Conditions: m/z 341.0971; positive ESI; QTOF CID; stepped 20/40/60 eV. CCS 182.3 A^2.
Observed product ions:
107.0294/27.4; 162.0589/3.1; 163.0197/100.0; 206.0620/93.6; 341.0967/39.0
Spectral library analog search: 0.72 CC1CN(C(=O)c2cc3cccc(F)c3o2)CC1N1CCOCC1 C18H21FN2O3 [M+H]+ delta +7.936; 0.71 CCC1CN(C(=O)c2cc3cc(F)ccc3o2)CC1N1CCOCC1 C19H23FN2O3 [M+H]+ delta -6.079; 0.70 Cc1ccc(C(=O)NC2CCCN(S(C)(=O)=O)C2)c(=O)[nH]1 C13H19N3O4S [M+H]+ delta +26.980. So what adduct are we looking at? [M+H]+. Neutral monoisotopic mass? 340.0893. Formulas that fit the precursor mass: C17H21ClO3S (-0.5 ppm), C15H17FN2O4S (+1.5 ppm), C18H16F4S (-3.1 ppm), C8H20ClF2N4O4P (+5.7 ppm); 98 CHNOPSFCl formulas within 10 ppm. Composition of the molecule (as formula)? C15H17FN2O4S. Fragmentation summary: 206.0620 C11H9FNO2+, 163.0197 C9H4FO2+, 162.0589 C6H12NO2S+, 107.0294 C7H4F+. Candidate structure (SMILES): O=S1(=O)CCN(CCNC(=O)c2cc3cc(F)ccc3o2)CC1.
